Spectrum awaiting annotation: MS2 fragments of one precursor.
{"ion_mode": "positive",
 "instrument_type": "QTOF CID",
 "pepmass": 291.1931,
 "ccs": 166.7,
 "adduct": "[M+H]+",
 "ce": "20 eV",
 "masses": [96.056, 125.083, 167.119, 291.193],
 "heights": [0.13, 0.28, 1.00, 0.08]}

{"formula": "C14H22N6O", "smiles": "N(Cc1cnn(C)n1)CC1CCCOC1c1ccnn1C"}
